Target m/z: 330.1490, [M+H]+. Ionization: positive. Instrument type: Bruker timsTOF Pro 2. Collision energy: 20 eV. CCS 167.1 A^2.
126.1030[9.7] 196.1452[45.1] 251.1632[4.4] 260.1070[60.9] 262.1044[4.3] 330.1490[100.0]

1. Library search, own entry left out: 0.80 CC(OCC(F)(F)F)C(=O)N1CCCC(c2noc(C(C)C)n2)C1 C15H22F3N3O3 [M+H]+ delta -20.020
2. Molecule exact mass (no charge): 329.1409
3. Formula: C14H23N3O4S
4. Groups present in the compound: amide; sulfone; piperidine
5. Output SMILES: CC(C)c1nc(C2CCCN(C(=O)C(C)S(C)(=O)=O)C2)no1
